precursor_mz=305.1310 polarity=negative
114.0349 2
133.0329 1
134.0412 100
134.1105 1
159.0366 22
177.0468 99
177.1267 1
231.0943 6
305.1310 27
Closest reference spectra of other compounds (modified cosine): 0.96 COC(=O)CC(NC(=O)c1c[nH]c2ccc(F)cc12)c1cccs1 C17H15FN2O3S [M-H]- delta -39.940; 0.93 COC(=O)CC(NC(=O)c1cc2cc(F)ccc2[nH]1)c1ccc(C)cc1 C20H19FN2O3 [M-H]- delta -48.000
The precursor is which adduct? [M-H]-
Which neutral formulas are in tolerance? C7H21F2N6O3P (+0.6 ppm), C16H19FN2O3 (+1.0 ppm), C14H21F3N2S (+1.7 ppm), C13H20F2N2O4 (-2.7 ppm), C9H16F2N8O2 (+6.0 ppm); 32 CHNOPSFCl formulas within 10 ppm
Assigned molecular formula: C16H19FN2O3
Write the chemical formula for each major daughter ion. 177.0468 C9H6FN2O-; 159.0366 C9H4FN2-; 134.0412 C8H5FN-
Best-matching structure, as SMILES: CCC(C)(CC(=O)OC)NC(=O)c1c[nH]c2cc(F)ccc12
Structure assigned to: methyl 3-[(6-fluoro-1H-indol-3-yl)formamido]-3-methylpentanoate
Instrument: Bruker timsTOF Pro 2
Energy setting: 20/40/60 eV combined
CCS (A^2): 172.2
